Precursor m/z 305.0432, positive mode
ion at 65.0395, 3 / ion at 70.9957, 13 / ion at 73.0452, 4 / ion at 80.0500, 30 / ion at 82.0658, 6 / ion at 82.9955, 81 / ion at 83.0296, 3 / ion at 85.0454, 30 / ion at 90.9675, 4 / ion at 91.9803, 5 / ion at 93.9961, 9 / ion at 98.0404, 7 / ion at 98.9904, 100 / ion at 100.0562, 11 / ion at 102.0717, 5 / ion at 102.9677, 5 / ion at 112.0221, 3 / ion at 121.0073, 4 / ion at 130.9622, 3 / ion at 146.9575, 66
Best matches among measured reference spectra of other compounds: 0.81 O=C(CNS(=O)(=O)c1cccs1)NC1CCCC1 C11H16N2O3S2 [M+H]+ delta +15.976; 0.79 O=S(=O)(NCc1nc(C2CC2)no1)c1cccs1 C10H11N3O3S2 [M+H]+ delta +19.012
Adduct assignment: [M+H]+
What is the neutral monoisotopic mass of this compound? 304.0352
Candidate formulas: C11H13FN2O3S2 (+2.5 ppm), C18H8O5 (-4.1 ppm), C10H9FN2O8 (+5.4 ppm); 75 CHNOPSFCl formulas within 10 ppm
Best-fit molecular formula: C11H13FN2O3S2
Label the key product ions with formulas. 100.0562 C5H7FN+, 93.9961 CH4NO2S+, 85.0454 C5H6F+, 82.9955 C4H3S+, 80.0500 C5H6N+
Can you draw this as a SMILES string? O=C(CNS(=O)(=O)c1cccs1)N1CCC=C(F)C1
MS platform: Bruker timsTOF Pro 2
Energy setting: 60 eV
CCS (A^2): 163.9
